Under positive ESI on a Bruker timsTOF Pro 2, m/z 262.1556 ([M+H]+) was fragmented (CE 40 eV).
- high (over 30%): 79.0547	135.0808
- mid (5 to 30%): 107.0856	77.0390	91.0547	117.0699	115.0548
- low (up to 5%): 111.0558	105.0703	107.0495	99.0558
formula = C14H19N3O2
smiles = C1CC2CC1C1C(C(=O)NCCc3nc(C)no3)C21
name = N-[2-(3-methyl-1,2,4-oxadiazol-5-yl)ethyl]tricyclo[3.2.1.0,2,4]octane-3-carboxamide
